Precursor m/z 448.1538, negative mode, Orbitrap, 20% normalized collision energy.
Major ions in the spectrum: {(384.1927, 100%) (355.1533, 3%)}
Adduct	[M-H]-
Formula	C21H27N3O6S
Groups	amide, aniline nitrogen, sulfonamide, benzene ring
Smiles	CCOc1cc(C(=O)Nc2ccc3c(c2)N(C)S(=O)(=O)N3C)cc(OCC)c1OCC
